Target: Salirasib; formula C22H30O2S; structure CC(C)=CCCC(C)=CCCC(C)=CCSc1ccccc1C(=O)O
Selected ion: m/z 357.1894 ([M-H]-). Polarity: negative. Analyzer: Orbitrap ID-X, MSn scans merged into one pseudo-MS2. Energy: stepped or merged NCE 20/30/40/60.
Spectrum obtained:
[357.188,0.289] "C22H29O2S-"
[313.198,0.080] "C21H29S-"
[163.058,0.052] "C10H11S-"
[153.001,0.520] "C7H5O2S-"
[151.993,0.119] "C7H4O2S-"
[109.012,1.000] "C6H5S-"
[108.004,0.242] "C6H4S-"
